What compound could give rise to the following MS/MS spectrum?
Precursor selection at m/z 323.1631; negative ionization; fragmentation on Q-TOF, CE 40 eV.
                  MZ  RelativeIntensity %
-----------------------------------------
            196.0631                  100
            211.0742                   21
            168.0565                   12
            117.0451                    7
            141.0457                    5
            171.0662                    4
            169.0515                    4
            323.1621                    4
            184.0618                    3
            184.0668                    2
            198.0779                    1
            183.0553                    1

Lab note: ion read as [M-H]-, so M = 323.1631 + 1.0073 = 324.1704 Da.
Mass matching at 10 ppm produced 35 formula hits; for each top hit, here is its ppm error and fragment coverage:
C17H20N6O +1.6 ppm, 99%
C15H25N4O2P -3.5 ppm, 89%
C9H24N8O3S +3.6 ppm, 90%
Note: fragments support C17H20N6O best. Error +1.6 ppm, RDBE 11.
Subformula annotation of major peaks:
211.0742 C10H7N6-, loss of C7H12O
196.0631 C10H6N5-, loss of C7H13NO
184.0618 C9H6N5-, loss of C8H13NO
171.0662 C9H7N4-, loss of C8H12N2O
169.0515 C9H5N4-, loss of C8H14N2O
Which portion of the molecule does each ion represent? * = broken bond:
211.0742 *Nc1ccc2nnc(-c3cccnc3)n2n1
196.0631 *c1ccc2nnc(-c3cccnc3)n2n1
Result: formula C17H20N6O, SMILES CC1(C)CCC(CNc2ccc3nnc(-c4cccnc4)n3n2)O1
